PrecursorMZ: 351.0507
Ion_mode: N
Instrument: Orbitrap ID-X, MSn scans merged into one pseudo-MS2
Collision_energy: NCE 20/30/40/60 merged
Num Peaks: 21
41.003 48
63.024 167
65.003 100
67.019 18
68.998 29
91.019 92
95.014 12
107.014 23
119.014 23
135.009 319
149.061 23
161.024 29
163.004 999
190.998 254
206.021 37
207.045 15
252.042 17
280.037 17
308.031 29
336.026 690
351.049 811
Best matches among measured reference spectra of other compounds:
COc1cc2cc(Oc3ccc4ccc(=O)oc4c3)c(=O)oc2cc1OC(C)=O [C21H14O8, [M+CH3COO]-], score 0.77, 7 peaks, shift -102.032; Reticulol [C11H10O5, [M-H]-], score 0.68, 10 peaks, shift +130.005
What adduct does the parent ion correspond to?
[M-H]-
Monoisotopic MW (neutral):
352.0583
Formula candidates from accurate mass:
C19H12O7 (-0.9 ppm), C12H21Cl2F2O3P (+1.8 ppm), C20H13FO3S (+2.9 ppm), C13H18Cl2N2O5 (-3.7 ppm), C18H10F2N4S (-4.1 ppm); 72 CHNOPSFCl formulas within 5 ppm
Top-ranked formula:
C19H12O7
Elemental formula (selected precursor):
C19H11O7-
Major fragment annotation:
336.026 C18H8O7-; 206.021 C10H6O5-; 190.998 C9H3O5-; 163.004 C8H3O4-
What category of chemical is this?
Coumarins and derivatives / Hydroxycoumarins
Structural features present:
phenol, methoxy, benzene ring
Molecular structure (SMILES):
COc1cc2cc(Oc3ccc4ccc(=O)oc4c3)c(=O)oc2cc1O
What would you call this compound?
Daphnoretin
